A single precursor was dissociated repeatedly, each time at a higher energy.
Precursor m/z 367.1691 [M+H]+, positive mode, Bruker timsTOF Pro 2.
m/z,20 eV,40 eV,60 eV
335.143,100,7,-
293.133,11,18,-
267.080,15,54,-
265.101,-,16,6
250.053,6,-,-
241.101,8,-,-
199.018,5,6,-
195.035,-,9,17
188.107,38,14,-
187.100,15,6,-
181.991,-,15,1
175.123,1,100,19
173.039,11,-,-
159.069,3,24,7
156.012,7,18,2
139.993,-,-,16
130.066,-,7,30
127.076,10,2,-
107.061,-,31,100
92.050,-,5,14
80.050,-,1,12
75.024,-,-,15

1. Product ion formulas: 335.143 C17H23N2O3S+, 293.133 C15H21N2O2S+, 267.080 C12H15N2O3S+, 265.101 C13H17N2O2S+, 195.035 C9H9NO2S+, 188.107 C12H14NO+, 187.100 C12H13NO+, 181.991 C7H4NO3S+
2. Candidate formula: C18H26N2O4S
3. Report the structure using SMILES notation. S(=O)(=O)(NC1CCCC1)c1ccc(NC(=O)CC2(OC)CCC2)cc1
